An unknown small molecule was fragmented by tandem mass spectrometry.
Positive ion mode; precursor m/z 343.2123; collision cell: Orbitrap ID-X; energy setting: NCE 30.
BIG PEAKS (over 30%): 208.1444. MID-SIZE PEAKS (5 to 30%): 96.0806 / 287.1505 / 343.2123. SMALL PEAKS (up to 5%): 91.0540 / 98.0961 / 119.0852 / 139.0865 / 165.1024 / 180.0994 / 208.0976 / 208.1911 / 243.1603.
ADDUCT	[M+H]+
FORMULA	C19H26N4O2
SMILES	c1ccccc1CNC(=O)CN1CCC(c2nnc(C(C)C)o2)CC1
